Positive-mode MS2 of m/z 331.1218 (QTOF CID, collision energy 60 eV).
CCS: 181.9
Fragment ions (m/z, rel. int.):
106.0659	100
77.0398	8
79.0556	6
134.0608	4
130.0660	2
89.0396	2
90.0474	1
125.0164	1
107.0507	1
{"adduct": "[M+H]+", "formula": "C18H19ClN2O2", "smiles": "NC(=O)c1ccc(CN2CCOC(c3ccccc3Cl)C2)cc1", "name": "4-{[2-(2-chlorophenyl)morpholin-4-yl]methyl}benzamide"}
